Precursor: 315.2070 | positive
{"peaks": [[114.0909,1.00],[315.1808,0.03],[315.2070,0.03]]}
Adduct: [M+H]+. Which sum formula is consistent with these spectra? C19H26N2O2. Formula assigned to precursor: C19H27N2O2+. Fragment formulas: 114.0909 C6H12NO+. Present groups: amide; tertiary amine; benzene ring; morpholine. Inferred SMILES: C1CN(C(C)C(=O)Nc2c3c(cc4c2CCC4)CCC3)CCO1. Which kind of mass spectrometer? Orbitrap ID-X. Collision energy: NCE 30%.
